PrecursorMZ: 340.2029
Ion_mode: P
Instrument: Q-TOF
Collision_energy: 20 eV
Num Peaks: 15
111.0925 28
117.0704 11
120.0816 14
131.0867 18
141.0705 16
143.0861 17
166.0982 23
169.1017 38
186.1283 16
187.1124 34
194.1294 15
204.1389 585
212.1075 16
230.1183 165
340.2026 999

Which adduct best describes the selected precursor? [M+H]+. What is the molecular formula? C20H25N3O2. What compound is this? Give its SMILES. c1(C2CN(C(=O)NCC3(C#N)CCC3)C3CCOCC23)ccccc1. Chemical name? N-[(1-cyanocyclobutyl)methyl]-3-phenyl-octahydropyrano[4,3-b]pyrrole-1-carboxamide.
